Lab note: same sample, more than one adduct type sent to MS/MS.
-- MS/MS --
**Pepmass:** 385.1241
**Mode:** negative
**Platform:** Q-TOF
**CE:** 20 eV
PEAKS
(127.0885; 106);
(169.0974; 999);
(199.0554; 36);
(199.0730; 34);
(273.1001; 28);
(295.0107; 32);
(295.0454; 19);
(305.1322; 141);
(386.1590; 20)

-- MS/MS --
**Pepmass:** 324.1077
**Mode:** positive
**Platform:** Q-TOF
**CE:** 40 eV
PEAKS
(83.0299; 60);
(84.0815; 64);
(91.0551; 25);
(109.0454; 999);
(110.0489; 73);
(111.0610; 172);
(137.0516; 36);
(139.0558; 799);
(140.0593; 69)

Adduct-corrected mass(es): 340.1259 from 385.1241 as [M+HCOO]-, 340.1270 from 324.1077 as [M+H-NH3]+.
Give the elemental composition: C16H21FN2O3S
For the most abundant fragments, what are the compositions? from the [M+H-NH3]+ precursor, 139.0558 C8H8FO+; 111.0610 C7H8F+; 109.0454 C7H6F+; 84.0815 C5H10N+; 83.0299 C5H4F+
Which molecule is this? 1-(2-{[(5-fluoro-2-methoxyphenyl)methyl]sulfanyl}acetyl)piperidine-2-carboxamide
Structure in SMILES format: C1(C(N)=O)CCCCN1C(=O)CSCc1cc(F)ccc1OC
